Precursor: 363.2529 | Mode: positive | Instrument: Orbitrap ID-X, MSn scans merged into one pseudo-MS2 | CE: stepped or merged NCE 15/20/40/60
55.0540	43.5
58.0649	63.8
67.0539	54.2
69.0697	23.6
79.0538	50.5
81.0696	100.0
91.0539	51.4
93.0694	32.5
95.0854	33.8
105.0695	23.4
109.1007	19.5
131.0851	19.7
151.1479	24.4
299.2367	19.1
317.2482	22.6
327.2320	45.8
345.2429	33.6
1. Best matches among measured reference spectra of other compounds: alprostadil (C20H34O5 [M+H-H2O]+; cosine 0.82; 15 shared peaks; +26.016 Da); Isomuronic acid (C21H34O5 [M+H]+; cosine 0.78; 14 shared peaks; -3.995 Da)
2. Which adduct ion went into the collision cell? [M+H-H2O]+
3. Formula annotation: C22H36O5
4. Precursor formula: C22H35O4+
5. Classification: Lipids and lipid-like molecules > Fatty Acyls > Fatty acids and conjugates
6. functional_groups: carboxylic acid; ketone; alcohol
7. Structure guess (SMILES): CCCCC(C)CC(O)C=CC1C(O)CC(=O)C1CCCCC=CC(=O)O
8. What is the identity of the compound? Limaprost
